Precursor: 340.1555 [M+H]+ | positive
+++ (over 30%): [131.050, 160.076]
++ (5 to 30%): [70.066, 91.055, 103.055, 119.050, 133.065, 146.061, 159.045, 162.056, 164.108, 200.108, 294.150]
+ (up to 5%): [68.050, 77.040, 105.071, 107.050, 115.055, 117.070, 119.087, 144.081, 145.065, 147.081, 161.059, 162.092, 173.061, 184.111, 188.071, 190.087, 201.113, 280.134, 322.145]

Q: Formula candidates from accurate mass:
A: C20H21NO4 (+3.4 ppm), C20H22ClN3 (-5.9 ppm), C16H23FN3O2P (-8.8 ppm); 47 CHNOPSFCl formulas within 10 ppm
Q: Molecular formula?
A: C20H21NO4
Q: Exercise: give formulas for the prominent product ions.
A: 294.150 C19H20NO2+; 160.076 C10H10NO+; 131.050 C9H7O+; 119.050 C8H7O+; 103.055 C8H7+
Q: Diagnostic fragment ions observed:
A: 91.055 = benzyl/tropylium, 70.066 = pyrrolinium (proline/pyrrolidine immonium)
Q: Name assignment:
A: 2-{3-oxo-3-[(3R)-3-phenoxypyrrolidin-1-yl]propyl}benzoic acid
Q: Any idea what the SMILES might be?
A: O=C(CCc1ccccc1C(=O)O)N1CCC(Oc2ccccc2)C1
Q: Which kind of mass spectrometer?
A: Bruker timsTOF Pro 2
Q: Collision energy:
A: 40 eV
Q: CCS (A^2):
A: 258.2
